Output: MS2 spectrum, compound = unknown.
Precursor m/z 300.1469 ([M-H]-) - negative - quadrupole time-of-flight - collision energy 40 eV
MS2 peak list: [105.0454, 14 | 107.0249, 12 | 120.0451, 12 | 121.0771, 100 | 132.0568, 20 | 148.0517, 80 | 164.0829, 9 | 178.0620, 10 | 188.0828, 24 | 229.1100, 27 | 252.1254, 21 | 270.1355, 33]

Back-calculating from [M-H]-, 300.1469 + 1.0073 yields a neutral mass of 301.1542 Da.
10 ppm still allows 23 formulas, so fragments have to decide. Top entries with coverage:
C15H19N5O2 +1.0 ppm, 100%
C12H20FN5O3 -2.8 ppm, 86%
C10H20ClN9 +3.8 ppm, 85%
C13H24N3O3P -4.5 ppm, 93%
C13H18F3N5 +9.1 ppm, 85%
In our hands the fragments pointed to C15H19N5O2: +1.0 ppm, RDBE 9.
The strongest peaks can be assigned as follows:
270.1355 C14H16N5O-, loss of formaldehyde (CH2O)
252.1254 C14H14N5-, loss of CH4O2
188.0828 C10H10N3O-, loss of C5H8N2O
148.0517 C7H6N3O-, loss of C8H12N2O
132.0568 C7H6N3-, loss of C8H12N2O2
121.0771 C7H9N2-, loss of C8H9N3O2
105.0454 C6H5N2-, loss of C9H13N3O2
Everything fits C1CC(NC(=O)c2cc(C)nnc2CC)C(c2ccn[nH]2)O1, a C15H19N5O2 molecule.
A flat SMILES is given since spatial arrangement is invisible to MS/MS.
